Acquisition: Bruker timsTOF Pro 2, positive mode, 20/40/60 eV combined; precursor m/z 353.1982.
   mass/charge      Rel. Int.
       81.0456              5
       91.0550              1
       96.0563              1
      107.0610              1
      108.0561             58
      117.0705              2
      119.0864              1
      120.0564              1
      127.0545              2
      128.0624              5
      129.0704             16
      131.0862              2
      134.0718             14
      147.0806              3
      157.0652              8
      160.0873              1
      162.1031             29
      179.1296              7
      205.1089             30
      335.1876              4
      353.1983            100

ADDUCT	[M+H]+
FORMULA	C20H24N4O2
NAME	2-hydroxy-N-[1-(pyridazin-3-yl)piperidin-4-yl]-1,2,3,4-tetrahydronaphthalene-2-carboxamide
SMILES	C1CC(NC(=O)C2(O)CCc3ccccc3C2)CCN1c1cccnn1
